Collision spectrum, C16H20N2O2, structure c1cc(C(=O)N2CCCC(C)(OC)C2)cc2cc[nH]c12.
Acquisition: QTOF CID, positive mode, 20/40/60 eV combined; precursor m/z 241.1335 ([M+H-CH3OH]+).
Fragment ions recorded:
241.1339 26 C15H17N2O+
144.0448 100 C9H6NO+
124.0758 10 C7H10NO+
116.0499 78 C8H6N+
96.0807 2 C6H10N+
96.0448 4 C5H6NO+
89.0388 23
CCS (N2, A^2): 155.8
